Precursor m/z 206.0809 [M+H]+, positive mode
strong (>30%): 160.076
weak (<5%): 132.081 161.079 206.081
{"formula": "C11H11NO3", "precursor_ion": "C11H12NO3+", "fragments": "160.076 C10H10NO+", "groups": "carboxylic acid, methoxy, benzene ring, indole", "smiles": "COc1cccc2[nH]cc(CC(=O)O)c12", "instrument": "Orbitrap ID-X", "collision_energy": "NCE 20%"}
